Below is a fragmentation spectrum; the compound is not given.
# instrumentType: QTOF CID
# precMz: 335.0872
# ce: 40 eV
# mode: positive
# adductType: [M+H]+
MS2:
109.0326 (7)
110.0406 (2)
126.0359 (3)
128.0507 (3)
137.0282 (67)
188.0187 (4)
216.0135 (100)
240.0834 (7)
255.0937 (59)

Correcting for [M+H]+, the parent compound comes out at 335.0872 - 1.0073 = 334.0799 Da.
Elemental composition C16H15FN2O3S (+3.5 ppm, RDBE 10), picked from 98 formulas within 10 ppm.
Going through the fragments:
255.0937 C15H12FN2O+, loss of CH4O2S
216.0135 C8H7FNO3S+, loss of C8H9N
188.0187 C7H7FNO2S+, loss of C9H9NO
Verdict: N-[5-(2,3-dihydro-1H-indole-1-carbonyl)-2-fluorophenyl]methanesulfonamide, formula C16H15FN2O3S, SMILES CS(=O)(=O)Nc1cc(C(=O)N2CCc3ccccc32)ccc1F.
